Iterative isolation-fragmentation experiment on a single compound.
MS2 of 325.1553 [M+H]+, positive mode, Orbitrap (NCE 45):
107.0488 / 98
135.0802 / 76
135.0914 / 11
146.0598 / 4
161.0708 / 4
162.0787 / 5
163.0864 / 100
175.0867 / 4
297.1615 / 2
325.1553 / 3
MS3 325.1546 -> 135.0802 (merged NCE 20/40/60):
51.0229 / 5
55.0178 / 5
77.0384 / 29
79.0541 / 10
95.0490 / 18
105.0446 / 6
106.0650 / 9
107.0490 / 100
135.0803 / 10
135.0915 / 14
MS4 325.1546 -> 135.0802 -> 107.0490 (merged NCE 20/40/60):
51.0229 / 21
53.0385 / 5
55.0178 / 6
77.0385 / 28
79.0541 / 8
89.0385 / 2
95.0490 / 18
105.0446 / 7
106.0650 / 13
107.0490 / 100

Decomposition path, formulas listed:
C19H21N2O3+ -(C10H10N2O2)-> C9H11O+ -(C2H4)-> C7H7O+
Question: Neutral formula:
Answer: C19H20N2O3
Question: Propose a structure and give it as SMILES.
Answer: CCOc1ccc(CC(=O)Nc2ccc3c(c2)CC(=O)N3C)cc1
